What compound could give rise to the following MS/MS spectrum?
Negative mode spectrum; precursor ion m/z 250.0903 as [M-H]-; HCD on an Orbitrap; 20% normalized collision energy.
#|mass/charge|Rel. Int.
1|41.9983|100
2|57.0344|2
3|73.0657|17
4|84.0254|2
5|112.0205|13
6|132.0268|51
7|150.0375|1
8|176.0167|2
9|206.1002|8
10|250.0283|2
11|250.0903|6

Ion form [M-H]-; neutral M computed as 250.0903 + 1.0073 = 251.0976.
Filtering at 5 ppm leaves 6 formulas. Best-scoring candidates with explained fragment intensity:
C13H17NO2S -1.7 ppm, 66%
C10H15F2NO4 +2.6 ppm, 100%
C11H11F2N5 -2.7 ppm, 1%
C6H17N7S2 -4.4 ppm, 0%
C6H14FN7OS +4.5 ppm, 70%
Note: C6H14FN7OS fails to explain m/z 132.0268, but C10H15F2NO4 accounts for it as C5H4F2NO-.
Record: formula C10H15F2NO4; mass accuracy +2.6 ppm; RDBE 3; chosen by fragment support.
Major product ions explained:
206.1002 C9H14F2NO2-, loss of carbon dioxide (CO2)
132.0268 C5H4F2NO-, loss of C5H10O3
112.0205 C5H3FNO-, loss of C5H11FO3
73.0657 C4H9O-, loss of C6H5F2NO3
41.9983 CNO-, loss of C9H14F2O3; cyanate
Likely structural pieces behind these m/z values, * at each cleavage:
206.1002 *C1C(CNC(=O)OC(C)(C)C)C1(F)F
73.0657 *OC(C)(C)C
The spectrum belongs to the C10H15F2NO4 compound N(CC1C(C(=O)O)C1(F)F)C(=O)OC(C)(C)C.
